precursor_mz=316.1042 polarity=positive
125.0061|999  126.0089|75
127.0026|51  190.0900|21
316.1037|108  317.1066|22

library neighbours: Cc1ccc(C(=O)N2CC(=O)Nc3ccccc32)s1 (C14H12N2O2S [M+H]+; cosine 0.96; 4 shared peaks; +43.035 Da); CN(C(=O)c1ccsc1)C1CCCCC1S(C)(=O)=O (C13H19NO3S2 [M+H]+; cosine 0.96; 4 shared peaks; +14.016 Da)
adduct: [M+H]+
formula: C14H21NO3S2
precursor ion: C14H22NO3S2+
fragments: 125.0061 C6H5OS+
smiles: Cc1cscc1C(=O)N(C)C1CCCCC1S(C)(=O)=O
instrument: Bruker timsTOF Pro 2
collision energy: 20 eV
ccs: 165.2
